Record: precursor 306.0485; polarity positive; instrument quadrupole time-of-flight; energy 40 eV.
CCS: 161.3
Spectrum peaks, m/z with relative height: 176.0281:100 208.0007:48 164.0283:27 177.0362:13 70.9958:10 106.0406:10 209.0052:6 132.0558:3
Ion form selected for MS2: [M+H]+. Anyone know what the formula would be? C12H11N5OS2. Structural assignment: Cc1nnc(CSCc2csc(-c3ncccn3)n2)o1.
